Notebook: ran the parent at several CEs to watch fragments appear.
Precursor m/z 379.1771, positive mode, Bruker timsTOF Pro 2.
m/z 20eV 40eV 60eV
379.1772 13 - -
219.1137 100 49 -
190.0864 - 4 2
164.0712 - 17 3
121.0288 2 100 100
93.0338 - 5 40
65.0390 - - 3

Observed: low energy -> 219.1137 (C12H15N2O2+) base peak; high energy -> 121.0288 (C7H5O2+) base peak.
State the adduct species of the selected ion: [M+H]+. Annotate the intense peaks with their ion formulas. 219.1137 C12H15N2O2+; 164.0712 C9H10NO2+; 121.0288 C7H5O2+; 93.0338 C6H5O+. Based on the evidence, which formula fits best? C21H22N4O3. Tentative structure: o1c(CN2CCN(C(=O)c3cccc(O)c3)CC2)nnc1-c1ccccc1C.
